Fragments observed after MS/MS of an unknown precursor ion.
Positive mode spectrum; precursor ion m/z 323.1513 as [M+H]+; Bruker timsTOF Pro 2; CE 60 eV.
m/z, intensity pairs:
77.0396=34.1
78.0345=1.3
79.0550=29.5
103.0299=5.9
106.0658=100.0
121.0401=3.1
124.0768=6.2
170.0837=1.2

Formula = C18H18N4O2
Smiles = CCc1ccnc(C(=O)N2CCC(Oc3ccc(C#N)cn3)C2)c1
